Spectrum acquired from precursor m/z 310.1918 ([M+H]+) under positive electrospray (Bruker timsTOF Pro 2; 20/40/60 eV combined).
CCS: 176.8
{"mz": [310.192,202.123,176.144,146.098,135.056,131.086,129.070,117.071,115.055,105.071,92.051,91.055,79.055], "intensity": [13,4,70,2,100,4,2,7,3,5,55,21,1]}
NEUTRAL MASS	309.1841
PRECURSOR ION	C19H24N3O+
FRAGMENTS	176.144 C12H18N+; 135.056 C7H7N2O+; 92.051 C6H6N+
DIAGNOSTIC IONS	91.055 = benzyl/tropylium
FORMULA	C19H23N3O
RDBE	10
GROUPS	urea, benzene ring, pyridine
SMILES	O=C(NCc1ccccn1)N1CCCC(c2ccccc2)CC1
